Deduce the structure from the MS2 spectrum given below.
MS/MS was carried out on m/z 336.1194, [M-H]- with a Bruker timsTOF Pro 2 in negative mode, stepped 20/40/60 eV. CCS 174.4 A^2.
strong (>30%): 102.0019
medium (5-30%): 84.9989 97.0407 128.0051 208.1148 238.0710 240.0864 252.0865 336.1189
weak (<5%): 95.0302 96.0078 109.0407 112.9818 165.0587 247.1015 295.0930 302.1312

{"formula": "C16H20FN3O2S", "smiles": "C(SCc1nc(C)no1)C(=O)NC(c1ccc(F)cc1)C(C)C"}
